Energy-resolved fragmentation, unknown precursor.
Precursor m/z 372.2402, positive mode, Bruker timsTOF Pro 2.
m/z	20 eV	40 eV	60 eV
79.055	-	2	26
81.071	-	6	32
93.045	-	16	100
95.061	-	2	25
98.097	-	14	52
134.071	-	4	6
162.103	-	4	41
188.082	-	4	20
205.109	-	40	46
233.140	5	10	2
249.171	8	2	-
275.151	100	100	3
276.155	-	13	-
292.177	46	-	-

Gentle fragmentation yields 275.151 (C14H19N4O2+) as the main ion, while stronger fragmentation makes 93.045 (C5H5N2+) the main ion.
Q: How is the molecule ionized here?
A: [M+H]+
Q: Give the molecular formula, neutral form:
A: C20H29N5O2
Q: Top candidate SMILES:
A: CC(=O)N(Cc1cncnc1)C1CCCN(C(=O)NC2C=CCCC2)CC1
